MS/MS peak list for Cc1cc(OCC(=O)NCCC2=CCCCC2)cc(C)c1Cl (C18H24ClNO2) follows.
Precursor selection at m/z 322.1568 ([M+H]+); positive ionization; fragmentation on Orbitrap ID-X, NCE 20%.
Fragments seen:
>30% at m/z 214.0629; 322.1568.
5-30% at m/z 67.0539; 109.1009; 157.0412; 169.0414; 197.0362; 226.0630.
<5% at m/z 42.0337.
